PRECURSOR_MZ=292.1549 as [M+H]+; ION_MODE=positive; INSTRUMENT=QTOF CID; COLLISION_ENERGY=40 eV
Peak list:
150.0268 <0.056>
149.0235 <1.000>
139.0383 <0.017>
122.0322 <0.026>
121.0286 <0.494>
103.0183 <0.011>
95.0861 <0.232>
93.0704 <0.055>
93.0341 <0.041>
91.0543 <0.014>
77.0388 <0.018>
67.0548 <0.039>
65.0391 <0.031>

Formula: C16H21NO4
Smiles: COC1C(C)C(NC(=O)c2cccc(C(=O)O)c2)C1(C)C
